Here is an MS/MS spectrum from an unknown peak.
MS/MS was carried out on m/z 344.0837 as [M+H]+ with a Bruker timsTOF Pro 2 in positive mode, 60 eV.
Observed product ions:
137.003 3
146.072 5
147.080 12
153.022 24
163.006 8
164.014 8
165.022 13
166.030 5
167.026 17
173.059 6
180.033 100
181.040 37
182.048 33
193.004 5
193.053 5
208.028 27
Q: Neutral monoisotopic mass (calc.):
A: 343.0757
Q: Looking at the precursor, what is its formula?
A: C14H19ClN3O3S+
Q: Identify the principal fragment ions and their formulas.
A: 208.028 C9H7ClN3O+; 182.048 C8H9ClN3+; 181.040 C11H5N2O+; 180.033 C8H7ClN3+; 153.022 C7H6ClN2+
Q: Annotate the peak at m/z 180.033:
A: C8H7ClN3+
Q: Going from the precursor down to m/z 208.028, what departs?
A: C5H12O2S
Q: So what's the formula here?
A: C14H18ClN3O3S
Q: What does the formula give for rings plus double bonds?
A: 7
Q: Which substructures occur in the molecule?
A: amide, sulfone, benzene ring, imidazole, aryl chloride
Q: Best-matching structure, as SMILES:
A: CC(C)S(=O)(=O)C(C)C(=O)Nc1nc2cc(Cl)ccc2n1C
